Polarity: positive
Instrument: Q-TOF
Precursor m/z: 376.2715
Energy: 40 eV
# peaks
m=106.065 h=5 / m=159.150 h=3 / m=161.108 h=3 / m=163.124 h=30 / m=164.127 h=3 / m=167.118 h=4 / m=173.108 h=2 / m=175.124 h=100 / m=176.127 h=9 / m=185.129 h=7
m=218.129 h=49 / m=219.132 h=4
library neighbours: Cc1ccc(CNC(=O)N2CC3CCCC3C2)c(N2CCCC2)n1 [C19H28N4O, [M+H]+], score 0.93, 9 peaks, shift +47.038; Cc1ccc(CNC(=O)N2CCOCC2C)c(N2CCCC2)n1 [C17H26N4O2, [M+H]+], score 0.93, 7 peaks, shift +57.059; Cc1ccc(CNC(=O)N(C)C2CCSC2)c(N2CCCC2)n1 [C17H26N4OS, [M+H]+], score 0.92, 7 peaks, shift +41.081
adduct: [M+H]+
formula: C20H33N5O2
fragments: 218.129 C12H16N3O+, 185.129 C9H17N2O2+, 175.124 C11H15N2+, 163.124 C10H15N2+, 106.065 C7H8N+
smiles: C(O)CN1CCN(C(=O)NCc2ccc(C)nc2N2CCCC2)CC1(C)C
